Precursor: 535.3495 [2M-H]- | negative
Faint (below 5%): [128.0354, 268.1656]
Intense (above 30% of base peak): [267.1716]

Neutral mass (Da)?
268.1787
So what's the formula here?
C14H24N2O3
Write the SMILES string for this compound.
CN(CC(=O)O)CC(=O)N1CCCC2CCCCC21
MS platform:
Bruker timsTOF Pro 2
CE:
20 eV
CCS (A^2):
234.9
